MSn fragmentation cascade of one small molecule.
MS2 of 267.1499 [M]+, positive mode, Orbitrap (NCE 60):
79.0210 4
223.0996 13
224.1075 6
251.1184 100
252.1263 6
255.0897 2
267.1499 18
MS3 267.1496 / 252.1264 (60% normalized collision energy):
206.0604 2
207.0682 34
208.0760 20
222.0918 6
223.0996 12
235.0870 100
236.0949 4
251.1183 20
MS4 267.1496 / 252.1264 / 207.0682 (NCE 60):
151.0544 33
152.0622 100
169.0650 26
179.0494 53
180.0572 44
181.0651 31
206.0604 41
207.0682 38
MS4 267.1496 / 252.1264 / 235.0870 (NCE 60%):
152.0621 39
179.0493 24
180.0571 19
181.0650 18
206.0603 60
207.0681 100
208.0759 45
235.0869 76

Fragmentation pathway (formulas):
C17H19N2O+, minus CH3 gives C16H16N2O+, minus C2H7N gives C14H9NO+
C17H19N2O+, minus CH3 gives C16H16N2O+, minus CH5 gives C15H11N2O+
State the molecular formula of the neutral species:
C17H19N2O+
Structural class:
1-benzopyrans
Which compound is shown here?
3,6-bis(dimethylamino)xanthylium
SMILES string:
c1cc2cc3ccc(=[N+](C)C)cc-3oc2cc1N(C)C
